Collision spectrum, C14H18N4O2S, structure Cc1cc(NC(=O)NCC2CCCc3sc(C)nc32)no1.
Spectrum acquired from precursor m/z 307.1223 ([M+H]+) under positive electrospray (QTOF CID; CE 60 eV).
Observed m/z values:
Tall (> 30 %):
91.054, 97.011 [C5H5S+], 125.039, 166.069 [C9H12NS+]
Medium (5–30 %):
69.992, 79.054, 81.069, 83.024 [C3H3N2O+], 108.081, 150.037 [C8H8NS+], 152.053 [C8H10NS+], 164.053 [C9H10NS+]
Collision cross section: 170.9
